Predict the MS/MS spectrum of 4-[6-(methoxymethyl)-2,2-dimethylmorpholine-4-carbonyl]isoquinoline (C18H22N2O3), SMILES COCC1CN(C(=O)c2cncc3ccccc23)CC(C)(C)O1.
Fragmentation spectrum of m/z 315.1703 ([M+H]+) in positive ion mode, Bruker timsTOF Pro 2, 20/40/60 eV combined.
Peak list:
```
315.172, 100% C18H23N2O3+
128.050, 61% C9H6N+
156.045, 55% C10H6NO+
130.065, 5% C9H8N+
101.039, 3%
158.061, 3% C10H8NO+
185.072, 3% C11H9N2O+
```
